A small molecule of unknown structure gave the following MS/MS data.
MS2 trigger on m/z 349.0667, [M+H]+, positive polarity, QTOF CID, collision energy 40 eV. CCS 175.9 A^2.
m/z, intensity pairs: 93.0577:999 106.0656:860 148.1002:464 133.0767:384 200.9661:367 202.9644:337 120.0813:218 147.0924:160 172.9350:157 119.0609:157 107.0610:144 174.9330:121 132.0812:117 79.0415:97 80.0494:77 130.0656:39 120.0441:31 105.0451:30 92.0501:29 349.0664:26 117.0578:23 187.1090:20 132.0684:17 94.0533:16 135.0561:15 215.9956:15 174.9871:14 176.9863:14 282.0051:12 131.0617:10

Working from [M+H]+: M = 349.0667 - 1.0073 = 348.0594 Da.
The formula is C15H17BrN4O (+2.4 ppm, RDBE 9).
The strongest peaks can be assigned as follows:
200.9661 C6H6BrN2O+, loss of C9H12N2
148.1002 C9H12N2+, loss of C6H6BrN2O
147.0924 C9H11N2+, loss of C6H7BrN2O
133.0767 C8H9N2+, loss of C7H9BrN2O
93.0577 C6H7N+, loss of C9H11BrN3O
This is 4-bromo-N-cyclopropyl-1-ethyl-N-[(pyridin-4-yl)methyl]-1H-pyrazole-3-carboxamide (C15H17BrN4O): CCn1cc(Br)c(C(=O)N(Cc2ccncc2)C2CC2)n1
